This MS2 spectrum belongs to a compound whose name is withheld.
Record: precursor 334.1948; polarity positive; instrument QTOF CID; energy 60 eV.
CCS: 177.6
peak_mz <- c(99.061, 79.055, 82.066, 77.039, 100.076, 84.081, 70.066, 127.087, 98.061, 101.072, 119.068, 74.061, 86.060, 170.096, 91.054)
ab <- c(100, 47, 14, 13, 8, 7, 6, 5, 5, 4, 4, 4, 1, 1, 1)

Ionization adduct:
[M+H]+
What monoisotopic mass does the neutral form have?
333.1864
What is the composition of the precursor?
C15H26F2N3O3+
What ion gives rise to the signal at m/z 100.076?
C5H10NO+
Neutral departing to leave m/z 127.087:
C9H15F2NO2
Peaks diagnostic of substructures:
100.076 = methylene-morpholinium
Formula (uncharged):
C15H25F2N3O3
Connectivity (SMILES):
CN(CC(N)=O)CC1CN(C(=O)C2CCCC(F)(F)C2)CCO1
